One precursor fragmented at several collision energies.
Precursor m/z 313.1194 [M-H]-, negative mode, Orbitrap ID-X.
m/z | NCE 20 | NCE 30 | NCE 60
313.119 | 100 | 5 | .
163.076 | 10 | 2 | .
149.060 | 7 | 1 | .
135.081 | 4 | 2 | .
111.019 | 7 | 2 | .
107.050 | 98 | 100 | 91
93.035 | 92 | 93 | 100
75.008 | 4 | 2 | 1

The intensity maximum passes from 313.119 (C17H17N2O4-) at low energy to 93.035 (C6H5O-) at high energy.
{"fragments": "107.050 C7H7O-; 93.035 C6H5O-", "formula": "C17H18N2O4", "smiles": "Cc1ccc(OCC(=O)NNC(=O)COc2ccccc2)cc1"}
